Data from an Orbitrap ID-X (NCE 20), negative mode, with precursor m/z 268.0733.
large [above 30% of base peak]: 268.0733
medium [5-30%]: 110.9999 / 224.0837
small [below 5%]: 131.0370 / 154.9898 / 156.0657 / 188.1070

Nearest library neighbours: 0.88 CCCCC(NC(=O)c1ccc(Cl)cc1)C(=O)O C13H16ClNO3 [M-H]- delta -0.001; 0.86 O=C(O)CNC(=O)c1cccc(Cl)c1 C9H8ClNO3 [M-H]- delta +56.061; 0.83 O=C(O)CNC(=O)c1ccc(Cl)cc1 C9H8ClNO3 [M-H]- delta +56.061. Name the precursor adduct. [M-H]-. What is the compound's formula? C13H16ClNO3. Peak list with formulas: 224.0837 C12H15ClNO-, 188.1070 C12H14NO-, 110.9999 C6H4Cl-. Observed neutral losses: CO2 (carbon dioxide) to 224.0837. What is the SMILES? c1(C(=O)NC(CC(C)C)C(=O)O)ccccc1Cl.
